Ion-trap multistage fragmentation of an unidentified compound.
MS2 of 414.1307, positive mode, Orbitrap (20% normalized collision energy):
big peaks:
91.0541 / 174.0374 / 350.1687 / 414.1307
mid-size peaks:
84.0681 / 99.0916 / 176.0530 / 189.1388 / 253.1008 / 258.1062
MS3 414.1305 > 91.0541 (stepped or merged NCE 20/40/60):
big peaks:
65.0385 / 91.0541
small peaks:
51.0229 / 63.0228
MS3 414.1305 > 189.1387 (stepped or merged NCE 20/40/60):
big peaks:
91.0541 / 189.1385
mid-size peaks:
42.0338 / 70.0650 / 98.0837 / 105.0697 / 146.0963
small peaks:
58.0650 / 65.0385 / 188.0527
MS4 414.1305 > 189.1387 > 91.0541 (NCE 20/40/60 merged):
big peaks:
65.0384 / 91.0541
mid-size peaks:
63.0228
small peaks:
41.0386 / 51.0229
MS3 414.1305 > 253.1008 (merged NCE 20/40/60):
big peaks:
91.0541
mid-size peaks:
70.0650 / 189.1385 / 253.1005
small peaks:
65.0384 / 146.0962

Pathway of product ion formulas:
C21H24N3O2S2+ -(C14H17N3O2S2)-> C7H7+
C21H24N3O2S2+ -(C9H7NS)-> C12H17N2O2S+
1. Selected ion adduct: [M+H]+
2. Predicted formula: C21H23N3O2S2
3. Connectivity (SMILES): O=S(=O)(Cc1ccccc1)N1CCN(Cc2nc(-c3ccccc3)cs2)CC1
